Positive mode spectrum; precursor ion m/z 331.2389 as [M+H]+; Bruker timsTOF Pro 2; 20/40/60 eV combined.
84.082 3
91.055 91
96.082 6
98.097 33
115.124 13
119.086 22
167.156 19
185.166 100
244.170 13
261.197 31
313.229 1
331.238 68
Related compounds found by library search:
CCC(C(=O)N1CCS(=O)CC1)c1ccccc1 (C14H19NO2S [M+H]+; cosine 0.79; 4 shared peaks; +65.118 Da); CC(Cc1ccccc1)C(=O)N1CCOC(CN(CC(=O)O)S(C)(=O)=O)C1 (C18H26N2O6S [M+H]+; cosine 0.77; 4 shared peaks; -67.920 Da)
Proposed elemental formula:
C20H30N2O2
Substructure-indicative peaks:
91.055 = benzyl/tropylium; 84.082 = tetrahydropyridinium (piperidine type)
Enter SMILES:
CCCC(=O)NCC1CCCN(C(=O)C(CC)c2ccccc2)C1
Structure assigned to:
N-{[1-(2-phenylbutanoyl)piperidin-3-yl]methyl}butanamide
